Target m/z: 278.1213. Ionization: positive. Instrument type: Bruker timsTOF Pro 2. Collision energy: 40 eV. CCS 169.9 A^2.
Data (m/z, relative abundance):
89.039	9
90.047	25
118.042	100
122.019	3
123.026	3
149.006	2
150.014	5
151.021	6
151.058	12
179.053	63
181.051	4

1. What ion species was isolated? [M+H-H2O]+
2. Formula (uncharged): C15H21NO3S
3. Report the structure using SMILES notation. CCSCc1ccc(C(=O)NCC(C)(C)C(=O)O)cc1
